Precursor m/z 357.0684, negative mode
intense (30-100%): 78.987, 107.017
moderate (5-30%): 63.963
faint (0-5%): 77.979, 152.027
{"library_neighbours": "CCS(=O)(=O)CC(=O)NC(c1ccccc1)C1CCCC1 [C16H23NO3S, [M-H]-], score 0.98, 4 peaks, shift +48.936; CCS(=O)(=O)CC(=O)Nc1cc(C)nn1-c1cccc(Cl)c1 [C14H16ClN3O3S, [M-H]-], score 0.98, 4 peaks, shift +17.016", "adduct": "[M-H]-", "neutral_mass": "358.0754", "candidate_formulas": "C15H19ClN2O4S (+0.8 ppm), C17H20Cl2O4 (+5.1 ppm), C13H12F2N4O6 (+8.9 ppm); 137 CHNOPSFCl formulas within 10 ppm", "formula": "C15H19ClN2O4S", "smiles": "CCS(=O)(=O)CC(=O)NC1CCCN(c2ccccc2Cl)C1=O", "name": "N-[1-(2-chlorophenyl)-2-oxopiperidin-3-yl]-2-(ethanesulfonyl)acetamide", "instrument": "Bruker timsTOF Pro 2", "collision_energy": "40 eV", "ccs": "180.1"}
